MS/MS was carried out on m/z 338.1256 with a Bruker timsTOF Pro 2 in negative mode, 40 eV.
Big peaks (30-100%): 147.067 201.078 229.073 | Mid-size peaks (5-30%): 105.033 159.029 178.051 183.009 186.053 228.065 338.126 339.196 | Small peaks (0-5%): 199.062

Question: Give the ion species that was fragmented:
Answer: [M-H]-
Question: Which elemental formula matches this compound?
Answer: C17H17N5O3
Question: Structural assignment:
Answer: Cc1n[nH]c2ncc(NC(=O)C3CC(=O)N(Cc4ccco4)C3)cc12
